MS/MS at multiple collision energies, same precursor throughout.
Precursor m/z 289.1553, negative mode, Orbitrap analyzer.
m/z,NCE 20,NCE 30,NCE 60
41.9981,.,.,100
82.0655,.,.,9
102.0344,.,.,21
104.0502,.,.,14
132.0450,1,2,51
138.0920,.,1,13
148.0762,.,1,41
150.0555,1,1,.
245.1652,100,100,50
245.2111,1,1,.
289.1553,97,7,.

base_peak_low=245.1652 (C15H21N2O-); base_peak_high=41.9981 (CNO-)
ADDUCT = [M-H]-
FRAGMENTS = 245.1652 C15H21N2O-, 148.0762 C9H10NO-, 138.0920 C8H12NO-, 132.0450 C8H6NO-, 104.0502 C7H6N-, 102.0344 C7H4N-, 41.9981 CNO-
FORMULA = C16H22N2O3
SMILES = O=C(CCC1CCCNC1)NCc1ccccc1C(=O)O
